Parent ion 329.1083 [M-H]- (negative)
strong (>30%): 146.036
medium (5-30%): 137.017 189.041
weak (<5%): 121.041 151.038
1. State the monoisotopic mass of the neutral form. 330.1150
2. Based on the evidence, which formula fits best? C16H18N4O2S
3. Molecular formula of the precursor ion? C16H17N4O2S-
4. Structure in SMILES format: NC(=O)c1ccc(C(=O)Nc2nc3c(s2)CCCCCC3)nc1
5. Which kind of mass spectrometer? Bruker timsTOF Pro 2
6. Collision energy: 60 eV
7. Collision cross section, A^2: 187.5
